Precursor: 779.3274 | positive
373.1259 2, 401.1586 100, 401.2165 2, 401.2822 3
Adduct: [2M+Na]+
Formula: C21H22N4O3
Instrument: Bruker timsTOF Pro 2
Collision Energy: 40 eV
Ccs: 270.0
